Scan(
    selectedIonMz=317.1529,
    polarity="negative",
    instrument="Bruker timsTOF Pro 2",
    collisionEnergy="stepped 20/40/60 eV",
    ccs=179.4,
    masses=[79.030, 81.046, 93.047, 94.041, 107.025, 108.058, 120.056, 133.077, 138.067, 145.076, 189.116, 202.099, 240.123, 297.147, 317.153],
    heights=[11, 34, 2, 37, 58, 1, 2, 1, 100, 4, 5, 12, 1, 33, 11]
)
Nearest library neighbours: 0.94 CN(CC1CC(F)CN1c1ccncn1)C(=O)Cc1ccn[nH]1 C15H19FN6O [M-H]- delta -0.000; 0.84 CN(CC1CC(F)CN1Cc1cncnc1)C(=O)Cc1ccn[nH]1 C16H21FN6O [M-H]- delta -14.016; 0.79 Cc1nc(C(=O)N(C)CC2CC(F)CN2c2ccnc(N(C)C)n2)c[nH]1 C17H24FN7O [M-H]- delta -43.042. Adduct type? [M-H]-. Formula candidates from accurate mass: C15H19FN6O (-0.8 ppm), C14H23F5O2 (-5.2 ppm), C15H24F2N2OS (+7.7 ppm); 34 CHNOPSFCl formulas within 10 ppm. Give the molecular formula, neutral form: C15H19FN6O. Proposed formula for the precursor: C15H18FN6O-. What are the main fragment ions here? 138.067 C6H8N3O-; 107.025 C5H3N2O-; 94.041 C4H4N3-. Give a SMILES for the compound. CN(CC1CC(F)CN1c1cccnn1)C(=O)Cc1ccn[nH]1.
